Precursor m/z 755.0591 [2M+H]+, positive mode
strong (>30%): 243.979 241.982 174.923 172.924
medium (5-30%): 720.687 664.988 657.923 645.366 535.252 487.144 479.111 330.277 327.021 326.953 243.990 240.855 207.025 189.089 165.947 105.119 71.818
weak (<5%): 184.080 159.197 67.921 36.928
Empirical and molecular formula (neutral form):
C17H16BrNO4
Deduced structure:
O=C(c1occc1Br)N1CCCC1c1cccc2c1OCCO2
Structure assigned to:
1-(3-bromofuran-2-carbonyl)-2-(2,3-dihydro-1,4-benzodioxin-5-yl)pyrrolidine
Instrument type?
Bruker timsTOF Pro 2
CE:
60 eV
CCS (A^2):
232.1
